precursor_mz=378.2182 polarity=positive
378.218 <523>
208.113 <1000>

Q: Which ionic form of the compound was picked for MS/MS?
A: [M+H]+
Q: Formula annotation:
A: C23H27N3O2
Q: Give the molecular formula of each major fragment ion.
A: 208.113 C15H14N+
Q: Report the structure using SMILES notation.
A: CC(=O)NC1CCCN(C(=O)CN2CCc3c(-c4ccccc4)cccc32)C1
Q: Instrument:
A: Bruker timsTOF Pro 2
Q: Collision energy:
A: 20 eV
Q: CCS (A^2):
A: 195.9
